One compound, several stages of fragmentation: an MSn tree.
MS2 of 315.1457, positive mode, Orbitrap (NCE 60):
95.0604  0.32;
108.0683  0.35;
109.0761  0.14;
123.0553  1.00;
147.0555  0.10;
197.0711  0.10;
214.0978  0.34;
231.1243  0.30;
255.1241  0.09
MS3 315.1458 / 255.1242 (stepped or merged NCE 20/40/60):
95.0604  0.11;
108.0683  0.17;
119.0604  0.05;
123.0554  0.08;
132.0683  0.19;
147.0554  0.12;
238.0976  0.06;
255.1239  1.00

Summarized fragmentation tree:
C16H19N4O3+, minus C2H4O2 gives C14H15N4O+
Identify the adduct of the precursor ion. [M+H]+. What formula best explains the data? C16H18N4O3. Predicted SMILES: CC(=O)Nc1ccc(Oc2ccc(NC(C)=O)c(N)c2)cc1N.
